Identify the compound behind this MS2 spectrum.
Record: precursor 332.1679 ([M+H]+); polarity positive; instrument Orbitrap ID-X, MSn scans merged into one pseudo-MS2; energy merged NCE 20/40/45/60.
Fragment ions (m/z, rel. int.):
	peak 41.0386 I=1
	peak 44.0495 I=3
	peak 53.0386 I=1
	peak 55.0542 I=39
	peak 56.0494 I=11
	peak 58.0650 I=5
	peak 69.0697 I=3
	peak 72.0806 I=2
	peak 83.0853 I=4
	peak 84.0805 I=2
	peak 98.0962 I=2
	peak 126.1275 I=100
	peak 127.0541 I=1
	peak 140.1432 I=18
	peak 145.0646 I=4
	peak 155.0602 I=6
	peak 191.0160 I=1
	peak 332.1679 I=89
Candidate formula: C19H25NO2S. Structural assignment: CC(CS(=O)(=O)c1ccc2ccccc2c1)N1CCCC(C)C1. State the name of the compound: 2-(3-methyl-1-piperidinyl)propyl 2-naphthyl sulfone.
